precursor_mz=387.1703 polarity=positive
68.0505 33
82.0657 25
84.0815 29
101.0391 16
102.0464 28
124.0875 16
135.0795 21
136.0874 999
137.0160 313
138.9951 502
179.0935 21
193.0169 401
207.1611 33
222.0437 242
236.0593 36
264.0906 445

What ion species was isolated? [M+H]+. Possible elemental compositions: C19H23ClN6O (+2.2 ppm), C19H31ClN2S2 (+3.4 ppm), C13H30N4O5S2 (-7.1 ppm); 99 CHNOPSFCl formulas within 10 ppm. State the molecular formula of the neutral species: C19H23ClN6O. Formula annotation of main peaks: 264.0906 C13H15ClN3O+, 193.0169 C9H6ClN2O+, 136.0874 C7H10N3+. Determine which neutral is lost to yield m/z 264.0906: C6H9N3. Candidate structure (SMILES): CCCN(Cc1nnc(-c2ccccc2Cl)o1)Cc1nnc(C2CC2)n1C. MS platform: Bruker timsTOF Pro 2. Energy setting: 40 eV. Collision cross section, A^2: 195.8.
